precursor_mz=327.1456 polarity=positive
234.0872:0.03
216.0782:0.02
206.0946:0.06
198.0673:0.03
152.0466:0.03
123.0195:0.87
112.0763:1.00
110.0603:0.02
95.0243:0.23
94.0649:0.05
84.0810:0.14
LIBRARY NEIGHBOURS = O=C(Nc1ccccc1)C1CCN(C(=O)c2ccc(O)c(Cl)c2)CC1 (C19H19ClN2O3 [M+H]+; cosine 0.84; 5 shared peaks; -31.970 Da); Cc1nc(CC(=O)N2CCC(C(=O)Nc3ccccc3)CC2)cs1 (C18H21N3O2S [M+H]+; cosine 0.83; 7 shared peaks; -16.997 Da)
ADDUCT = [M+H]+
NEUTRAL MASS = 326.1379
FORMULA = C17H18N4O3
FRAGMENTS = 123.0195 C5H3N2O2+; 112.0763 C6H10NO+; 95.0243 C4H3N2O+; 94.0649 C6H8N+; 84.0810 C5H10N+
SMILES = O=C(Nc1ccccc1)C1CCCN(C(=O)c2ccc(=O)[nH]n2)C1
INSTRUMENT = Bruker timsTOF Pro 2
COLLISION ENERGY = 40 eV
CCS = 178.5
